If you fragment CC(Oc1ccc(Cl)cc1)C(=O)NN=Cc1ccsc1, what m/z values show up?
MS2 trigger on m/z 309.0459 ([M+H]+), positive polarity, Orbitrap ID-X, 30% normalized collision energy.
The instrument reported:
mz,intensity
153.048,100
110.006,22
182.051,12
127.032,12
155.025,12
181.043,11
126.024,7
151.021,3
85.010,3
170.955,2
188.966,2
180.021,2
